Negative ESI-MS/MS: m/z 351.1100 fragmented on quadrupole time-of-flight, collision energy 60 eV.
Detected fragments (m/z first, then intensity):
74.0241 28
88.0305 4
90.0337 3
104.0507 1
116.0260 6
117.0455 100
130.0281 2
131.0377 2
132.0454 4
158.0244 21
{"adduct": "[M-H]-", "neutral_mass": "352.1172", "formula": "C18H16N4O4", "rdbe": "13", "groups": "carboxylic acid; amide; benzene ring; pyrazole", "smiles": "O=C(O)CNC(=O)Cc1ccc(NC(=O)c2n[nH]c3ccccc23)cc1"}
